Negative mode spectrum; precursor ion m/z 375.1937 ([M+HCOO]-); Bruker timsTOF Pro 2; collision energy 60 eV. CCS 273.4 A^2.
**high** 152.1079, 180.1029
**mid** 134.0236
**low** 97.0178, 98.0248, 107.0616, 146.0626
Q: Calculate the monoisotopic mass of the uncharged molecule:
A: 330.1943
Q: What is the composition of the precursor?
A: C20H27N2O5-
Q: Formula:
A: C19H26N2O3
Q: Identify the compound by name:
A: N-cyclohexyl-1-(4-ethoxyphenyl)-5-oxopyrrolidine-3-carboxamide
Q: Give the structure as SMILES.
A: CCOc1ccc(N2CC(C(=O)NC3CCCCC3)CC2=O)cc1
